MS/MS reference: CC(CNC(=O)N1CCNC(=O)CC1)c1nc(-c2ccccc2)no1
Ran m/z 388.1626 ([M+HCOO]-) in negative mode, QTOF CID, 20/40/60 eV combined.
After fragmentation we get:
mz,intensity,formula
173.072,999,C10H9N2O-
156.078,476,C6H10N3O2-
342.157,428,C17H20N5O3-
168.078,309,C7H10N3O2-
113.072,252,C5H9N2O-
158.049,108,
CCS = 197.0
